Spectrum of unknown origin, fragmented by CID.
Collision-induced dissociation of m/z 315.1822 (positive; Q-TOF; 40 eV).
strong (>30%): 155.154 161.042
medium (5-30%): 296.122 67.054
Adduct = [M+H]+
Formula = C17H22N4O2
Smiles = CN1CCCC2(CCN(C(=O)c3cc(-c4ccoc4)n[nH]3)C2)C1
